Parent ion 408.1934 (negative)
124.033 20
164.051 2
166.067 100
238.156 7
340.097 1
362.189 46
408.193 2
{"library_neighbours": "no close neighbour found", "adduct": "[M+HCOO]-", "formula": "C19H26FN3O3", "fragments": "362.189 C19H25FN3O3-; 238.156 C12H20N3O2-; 166.067 C9H9FNO-", "smiles": "O=C(NC1CCOC1C1CCNCC1)N1CCOc2cc(F)ccc2C1", "instrument": "Bruker timsTOF Pro 2", "collision_energy": "stepped 20/40/60 eV", "ccs": "193.9"}
